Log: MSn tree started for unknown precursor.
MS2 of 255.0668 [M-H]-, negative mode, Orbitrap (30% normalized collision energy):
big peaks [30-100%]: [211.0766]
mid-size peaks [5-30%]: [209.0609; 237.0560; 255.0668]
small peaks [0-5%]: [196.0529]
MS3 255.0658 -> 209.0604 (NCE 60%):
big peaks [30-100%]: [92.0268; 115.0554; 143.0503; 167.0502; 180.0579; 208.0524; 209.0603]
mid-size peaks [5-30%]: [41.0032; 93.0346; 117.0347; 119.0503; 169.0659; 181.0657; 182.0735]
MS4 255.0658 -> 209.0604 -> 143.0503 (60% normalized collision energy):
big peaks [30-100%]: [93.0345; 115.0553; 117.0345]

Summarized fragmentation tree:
C15H11O4- -(CH2O2)-> C14H9O2-
Q: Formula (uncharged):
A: C15H12O4
Q: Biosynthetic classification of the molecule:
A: Shikimates and Phenylpropanoids; Coumarins; Isocoumarins
Q: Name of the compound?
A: Hydrangenol
Q: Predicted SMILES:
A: C1(c2ccc(O)cc2)Cc2cccc(O)c2C(=O)O1
Q: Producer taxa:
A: Hydrangea macrophylla, Hydrangea serrata, Hydrangea febrifuga and others
